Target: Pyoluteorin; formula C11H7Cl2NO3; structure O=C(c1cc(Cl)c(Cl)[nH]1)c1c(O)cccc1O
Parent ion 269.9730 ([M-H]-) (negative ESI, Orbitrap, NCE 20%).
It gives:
```
m_z:109.0290, y:5
m_z:133.9564, y:8
m_z:135.0081, y:18
m_z:225.9824, y:6
m_z:233.9956, y:10
m_z:269.9721, y:100
```
